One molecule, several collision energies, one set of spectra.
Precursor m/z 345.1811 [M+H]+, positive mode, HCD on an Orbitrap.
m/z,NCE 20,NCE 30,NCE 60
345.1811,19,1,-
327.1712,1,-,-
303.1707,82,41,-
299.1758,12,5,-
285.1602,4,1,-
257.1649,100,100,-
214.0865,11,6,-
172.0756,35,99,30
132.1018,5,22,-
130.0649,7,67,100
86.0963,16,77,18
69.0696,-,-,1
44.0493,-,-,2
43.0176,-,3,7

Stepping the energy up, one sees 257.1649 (C16H21N2O+) lose its lead to 130.0649 (C9H8N+).
Which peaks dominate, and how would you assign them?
303.1707 C17H23N2O3+; 299.1758 C18H23N2O2+; 257.1649 C16H21N2O+; 214.0865 C13H12NO2+; 172.0756 C11H10NO+; 132.1018 C6H14NO2+; 130.0649 C9H8N+; 86.0963 C5H12N+
Suggest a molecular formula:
C19H24N2O4
Assigned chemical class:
Amino acids, peptides, and analogues
In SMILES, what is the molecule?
CC(=O)c1cn(CCC(=O)NC(CC(C)C)C(=O)O)c2ccccc12
